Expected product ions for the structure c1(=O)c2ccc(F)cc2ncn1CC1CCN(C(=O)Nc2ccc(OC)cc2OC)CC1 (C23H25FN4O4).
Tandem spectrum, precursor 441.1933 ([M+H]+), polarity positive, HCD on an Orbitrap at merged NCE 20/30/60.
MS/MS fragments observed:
67.054 <31> [C5H7+]
79.054 <64> [C6H7+]
81.070 <146> [C6H9+]
82.065 <123> [C5H8N+]
95.049 <60> [C6H7O+]
98.096 <393> [C6H12N+]
124.076 <39> [C7H10NO+]
147.035 <184> [C8H4FN2+]
165.046 <209> [C8H6FN2O+]
177.046 <184> [C9H6FN2O+]
180.065 <22> [C9H10NO3+]
195.056 <64>
245.109 <24> [C14H14FN2O+]
262.135 <221> [C14H17FN3O+]
288.115 <1000> [C15H15FN3O2+]
441.193 <235> [C23H26FN4O4+]
